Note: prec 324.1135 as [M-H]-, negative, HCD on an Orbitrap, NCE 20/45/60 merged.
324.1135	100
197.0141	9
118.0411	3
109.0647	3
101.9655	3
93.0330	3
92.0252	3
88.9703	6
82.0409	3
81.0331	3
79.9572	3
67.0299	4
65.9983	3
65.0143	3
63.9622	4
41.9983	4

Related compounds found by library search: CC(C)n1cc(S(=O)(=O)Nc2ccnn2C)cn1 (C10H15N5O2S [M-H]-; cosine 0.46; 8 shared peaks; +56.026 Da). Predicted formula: C13H19N5O3S. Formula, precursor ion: C13H18N5O3S-. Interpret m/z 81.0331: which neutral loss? C10H15N2O3S. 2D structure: CCn1nccc1NS(=O)(=O)c1cnn2c1OCC(C)(C)C2.
